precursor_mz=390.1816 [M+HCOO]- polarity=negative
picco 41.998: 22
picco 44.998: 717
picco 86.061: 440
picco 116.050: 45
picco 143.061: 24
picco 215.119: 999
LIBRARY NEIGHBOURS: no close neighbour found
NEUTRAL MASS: 345.1841
CANDIDATE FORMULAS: C13H29ClFN3O4 (+1.0 ppm), C22H23N3O (-2.1 ppm), C15H28N3O4P (+4.8 ppm); 18 CHNOPSFCl formulas within 5 ppm
FORMULA: C22H23N3O
SMILES: CCCC(=O)N(Cc1cccc2[nH]ccc12)Cc1cccc2[nH]ccc12
INSTRUMENT: Orbitrap ID-X
COLLISION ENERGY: NCE 60%
